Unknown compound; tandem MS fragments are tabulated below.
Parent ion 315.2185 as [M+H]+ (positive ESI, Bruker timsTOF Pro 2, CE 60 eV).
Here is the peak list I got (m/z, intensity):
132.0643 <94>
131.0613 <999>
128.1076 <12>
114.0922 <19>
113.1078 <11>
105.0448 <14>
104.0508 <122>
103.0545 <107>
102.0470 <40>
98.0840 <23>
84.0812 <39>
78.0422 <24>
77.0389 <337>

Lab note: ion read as [M+H]+, so M = 315.2185 - 1.0073 = 314.2112 Da.
Against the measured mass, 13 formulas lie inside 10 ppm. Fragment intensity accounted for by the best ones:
C18H26N4O +1.8 ppm, 94%
C15H27FN4O2 -1.8 ppm, 39%
C11H23FN10 +6.7 ppm, 39%
Best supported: C18H26N4O, mass error +1.8 ppm, RDBE 8.
Product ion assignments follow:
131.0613 C8H7N2+, loss of C10H20N2O
84.0812 C5H10N+, loss of C13H17N3O
77.0389 C6H5+, loss of C12H22N4O; phenyl
Identified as CC1CN(C2CCOCC2)CCN1Cc1ccc2cn[nH]c2c1 (molecular formula C18H26N4O).
